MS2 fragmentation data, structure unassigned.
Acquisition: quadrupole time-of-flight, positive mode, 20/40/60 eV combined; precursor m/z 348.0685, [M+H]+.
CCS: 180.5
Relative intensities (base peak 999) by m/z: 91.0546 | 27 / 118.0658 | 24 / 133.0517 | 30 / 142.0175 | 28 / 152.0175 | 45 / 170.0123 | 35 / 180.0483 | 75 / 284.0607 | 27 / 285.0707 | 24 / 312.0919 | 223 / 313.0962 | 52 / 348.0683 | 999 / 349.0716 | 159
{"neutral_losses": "ClH (hydrogen chloride) to 312.0919", "formula": "C15H14ClN5OS", "smiles": "Cn1ncc(C=C(Cl)c2nc3sc4c(c3c(=O)[nH]2)CCCC4)n1"}
